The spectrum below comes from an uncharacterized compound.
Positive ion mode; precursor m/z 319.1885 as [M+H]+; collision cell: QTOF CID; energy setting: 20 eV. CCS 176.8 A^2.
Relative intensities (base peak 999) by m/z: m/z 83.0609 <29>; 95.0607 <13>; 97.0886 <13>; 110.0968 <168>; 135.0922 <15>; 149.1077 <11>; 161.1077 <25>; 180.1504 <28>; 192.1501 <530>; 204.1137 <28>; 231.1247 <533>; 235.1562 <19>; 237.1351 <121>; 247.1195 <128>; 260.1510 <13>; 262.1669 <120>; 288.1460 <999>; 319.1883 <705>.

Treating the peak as [M+H]+ leaves a neutral of 319.1885 - 1.0073 = 318.1812 Da.
10 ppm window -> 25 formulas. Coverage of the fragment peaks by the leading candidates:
C15H22N6O2 +2.5 ppm, 99%
C15H30N2OS2 +4.0 ppm, 57%
C10H22F4N6O +6.6 ppm, 39%
m/z 204.1137 fits C15H22N6O2 (as C11H14N3O+) and rules out C15H30N2OS2.
Since C15H22N6O2 explains more fragment intensity than any rival, it was chosen (+2.5 ppm, RDBE 8).
Consistent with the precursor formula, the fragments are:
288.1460 C14H18N5O2+, loss of methylamine (CH5N)
247.1195 C12H15N4O2+, loss of C3H8N2
237.1351 C11H17N4O2+, loss of C4H6N2
192.1501 C11H18N3+, loss of C4H5N3O2
110.0968 C7H12N+, loss of C8H11N5O2
Fragment-to-structure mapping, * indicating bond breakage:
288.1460 *CCCC(CNC(=O)c1nonc1C)C(*)c1ccnn1C
237.1351 *C1C(CNC(=O)c2nonc2C)CCCN1C
192.1501 *CC1CCCN(C)C1c1ccnn1C
110.0968 *CC1CCCN(C)C1*
All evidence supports C15H22N6O2 with the connectivity C1CC(CNC(=O)c2nonc2C)C(c2ccnn2C)N(C)C1.
